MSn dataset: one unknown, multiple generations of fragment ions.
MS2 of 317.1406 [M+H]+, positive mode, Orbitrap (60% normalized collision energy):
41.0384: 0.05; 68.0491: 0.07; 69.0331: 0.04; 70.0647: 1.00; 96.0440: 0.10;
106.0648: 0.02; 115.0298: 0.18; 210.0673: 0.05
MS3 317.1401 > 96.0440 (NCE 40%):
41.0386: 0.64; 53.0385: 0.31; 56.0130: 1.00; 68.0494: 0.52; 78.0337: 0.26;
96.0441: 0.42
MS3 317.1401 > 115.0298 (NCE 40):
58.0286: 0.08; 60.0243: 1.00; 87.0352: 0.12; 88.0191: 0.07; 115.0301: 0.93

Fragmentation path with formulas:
C16H18FN4O2+ -(C11H12FN3O)-> C5H6NO+
C16H18FN4O2+ -(C12H14N2O)-> C4H4FN2O+
Formula: C16H17FN4O2
Smiles: Cc1ccc(NC(=O)N2CCC(Oc3ncc(F)cn3)C2)cc1
